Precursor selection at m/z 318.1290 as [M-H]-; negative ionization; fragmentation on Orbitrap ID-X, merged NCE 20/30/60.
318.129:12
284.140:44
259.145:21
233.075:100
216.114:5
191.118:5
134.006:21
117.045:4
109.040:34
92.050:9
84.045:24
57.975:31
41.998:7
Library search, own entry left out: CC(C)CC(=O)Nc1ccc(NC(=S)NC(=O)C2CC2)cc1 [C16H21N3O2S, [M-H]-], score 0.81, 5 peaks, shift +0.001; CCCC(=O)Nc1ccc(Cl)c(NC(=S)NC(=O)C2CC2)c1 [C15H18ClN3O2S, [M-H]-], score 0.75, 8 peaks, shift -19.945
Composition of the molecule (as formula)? C16H21N3O2S
Note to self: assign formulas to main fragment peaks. 233.075 C12H13N2OS-; 191.118 C11H15N2O-; 92.050 C6H6N-; 84.045 C4H6NO-; 57.975 CNS-; 41.998 CNO-
Diagnostic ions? 41.998 = cyanate
Structure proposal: CC(C)(C)NC(=O)c1ccc(NC(=S)NC(=O)C2CC2)cc1
